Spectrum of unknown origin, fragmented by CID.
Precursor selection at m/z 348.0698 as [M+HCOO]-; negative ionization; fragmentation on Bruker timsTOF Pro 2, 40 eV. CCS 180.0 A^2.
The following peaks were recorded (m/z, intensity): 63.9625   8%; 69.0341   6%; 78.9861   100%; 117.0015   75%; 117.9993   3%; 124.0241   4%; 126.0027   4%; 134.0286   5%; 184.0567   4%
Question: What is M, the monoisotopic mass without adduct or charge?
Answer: 303.0711
Question: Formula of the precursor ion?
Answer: C12H18N3O5S2-
Question: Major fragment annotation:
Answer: 184.0567 C7H10N3OS-; 134.0286 C4H8NO2S-; 126.0027 C5H4NOS-; 117.0015 C4H5O2S-; 78.9861 CH3O2S-; 69.0341 C4H5O-; 63.9625 O2S-
Question: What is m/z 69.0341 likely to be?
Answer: C4H5O-
Question: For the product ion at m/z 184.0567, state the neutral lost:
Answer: C5H8O4S
Question: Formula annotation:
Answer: C11H17N3O3S2
Question: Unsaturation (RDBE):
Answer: 5
Question: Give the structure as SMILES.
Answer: O=S1(=O)CCC(NC(=O)NCCc2csc(C)n2)C1
